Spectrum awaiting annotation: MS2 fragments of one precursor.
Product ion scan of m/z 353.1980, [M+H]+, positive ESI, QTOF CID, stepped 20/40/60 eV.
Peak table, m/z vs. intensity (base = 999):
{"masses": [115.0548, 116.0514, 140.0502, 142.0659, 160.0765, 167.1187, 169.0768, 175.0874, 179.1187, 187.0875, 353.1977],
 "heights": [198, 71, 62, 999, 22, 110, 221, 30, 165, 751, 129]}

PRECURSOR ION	C20H25N4O2+
FORMULA	C20H24N4O2
RDBE	11
SMILES	CCn1cc(C2OCCC2CNc2nc3ccccc3cc2CO)cn1
